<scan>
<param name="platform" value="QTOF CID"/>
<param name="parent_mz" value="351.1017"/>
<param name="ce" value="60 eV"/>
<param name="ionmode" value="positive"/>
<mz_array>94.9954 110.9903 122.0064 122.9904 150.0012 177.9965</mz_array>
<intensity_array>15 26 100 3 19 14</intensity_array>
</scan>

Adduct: [M+H]+
Neutral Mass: 350.0936
Precursor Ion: C16H19N2O5S+
Fragments: 177.9965 C8H4NO2S+, 150.0012 C7H4NOS+, 122.0064 C6H4NS+
Formula: C16H18N2O5S
Rdbe: 9
Groups: carboxylic acid; amide; thiophene
Smiles: O=C(O)CCN(CC1CCCO1)C(=O)c1ncoc1-c1cccs1
